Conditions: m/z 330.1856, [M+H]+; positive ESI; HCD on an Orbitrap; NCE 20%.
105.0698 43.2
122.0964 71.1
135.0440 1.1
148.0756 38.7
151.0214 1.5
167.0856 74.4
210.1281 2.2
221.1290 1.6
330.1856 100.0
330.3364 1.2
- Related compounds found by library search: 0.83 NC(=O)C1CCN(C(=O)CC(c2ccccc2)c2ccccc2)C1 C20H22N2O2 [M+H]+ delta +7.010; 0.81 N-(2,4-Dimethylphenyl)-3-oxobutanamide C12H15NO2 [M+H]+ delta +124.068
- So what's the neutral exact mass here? 329.1780
- Which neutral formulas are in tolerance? C15H25ClFN5 (+0.2 ppm), C23H23NO (+1.1 ppm), C15H24F5NO (+1.6 ppm), C20H24FNO2 (-2.4 ppm); 15 CHNOPSFCl formulas within 5 ppm
- Molecular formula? C23H23NO
- Which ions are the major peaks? 167.0856 C13H11+, 122.0964 C8H12N+, 105.0698 C8H9+
- Functional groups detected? amide, benzene ring
- Top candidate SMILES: O=C(CC(c1ccccc1)c1ccccc1)NCCc1ccccc1
